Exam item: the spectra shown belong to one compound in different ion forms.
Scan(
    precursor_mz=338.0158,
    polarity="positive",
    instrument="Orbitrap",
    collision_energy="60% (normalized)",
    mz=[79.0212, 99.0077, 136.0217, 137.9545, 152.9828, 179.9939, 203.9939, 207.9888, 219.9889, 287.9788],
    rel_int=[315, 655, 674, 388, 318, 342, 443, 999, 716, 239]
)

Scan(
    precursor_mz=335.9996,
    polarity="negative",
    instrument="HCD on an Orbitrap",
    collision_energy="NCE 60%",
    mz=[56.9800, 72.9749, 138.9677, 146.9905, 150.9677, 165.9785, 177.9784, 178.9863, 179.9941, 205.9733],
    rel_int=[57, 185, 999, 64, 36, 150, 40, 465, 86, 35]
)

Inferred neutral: 337.0085 from 338.0158 as [M+H]+; 337.0069 from 335.9996 as [M-H]-
Question: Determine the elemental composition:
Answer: C14H11NO5S2
Question: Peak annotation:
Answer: from the [M+H]+ precursor, 219.9889 C10H6NOS2+; 207.9888 C9H6NOS2+; 203.9939 C10H6NS2+; 179.9939 C8H6NS2+; 99.0077 C4H3O3+
Question: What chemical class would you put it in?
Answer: Organoheterocyclic compounds > Bi- and oligothiophenes
Question: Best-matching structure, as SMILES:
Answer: COC(=O)c1sc(-c2cccs2)cc1NC(=O)C=CC(=O)O
